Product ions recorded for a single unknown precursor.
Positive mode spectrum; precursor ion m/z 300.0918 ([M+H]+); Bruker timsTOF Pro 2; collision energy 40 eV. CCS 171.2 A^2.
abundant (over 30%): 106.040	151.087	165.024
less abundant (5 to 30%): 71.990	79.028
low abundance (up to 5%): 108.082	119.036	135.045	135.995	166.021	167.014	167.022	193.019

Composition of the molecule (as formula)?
C14H13N5OS
SMILES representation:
Cc1cccc(NC(=O)CSc2ncc(C#N)c(N)n2)c1
